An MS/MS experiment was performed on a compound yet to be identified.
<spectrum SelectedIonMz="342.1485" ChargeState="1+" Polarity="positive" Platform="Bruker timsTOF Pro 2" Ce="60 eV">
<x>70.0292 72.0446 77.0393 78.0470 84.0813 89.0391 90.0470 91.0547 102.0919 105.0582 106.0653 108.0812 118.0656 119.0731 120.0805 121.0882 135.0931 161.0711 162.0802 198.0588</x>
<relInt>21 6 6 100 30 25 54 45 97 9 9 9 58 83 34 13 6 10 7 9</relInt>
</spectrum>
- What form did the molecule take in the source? [M+H]+
- Mass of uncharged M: 341.1409
- Composition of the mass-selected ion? C15H24N3O4S+
- What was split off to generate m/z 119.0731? C7H15N2O4S
- List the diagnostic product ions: 91.0547 = benzyl/tropylium
- Determine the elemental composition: C15H23N3O4S
- What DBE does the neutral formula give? 6
- In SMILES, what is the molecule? CC1COCCN1C(=O)NCc1cccc(N(C)S(C)(=O)=O)c1
